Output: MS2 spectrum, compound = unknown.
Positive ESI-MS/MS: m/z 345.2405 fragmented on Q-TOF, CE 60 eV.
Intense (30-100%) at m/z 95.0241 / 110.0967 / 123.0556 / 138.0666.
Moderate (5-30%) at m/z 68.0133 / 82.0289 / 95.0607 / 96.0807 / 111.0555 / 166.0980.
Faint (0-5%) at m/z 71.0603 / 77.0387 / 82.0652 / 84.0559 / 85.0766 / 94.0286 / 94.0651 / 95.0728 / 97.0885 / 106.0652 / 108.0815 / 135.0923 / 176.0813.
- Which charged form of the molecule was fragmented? [M+H]+
- Top-ranked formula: C18H28N6O
- Compound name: 6-ethoxy-N-methyl-N-{[(2R,3S)-1-methyl-2-(1-methyl-1H-pyrazol-5-yl)piperidin-3-yl]methyl}pyrimidin-4-amine
- Proposed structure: CCOc1cc(N(C)CC2CCCN(C)C2c2ccnn2C)ncn1
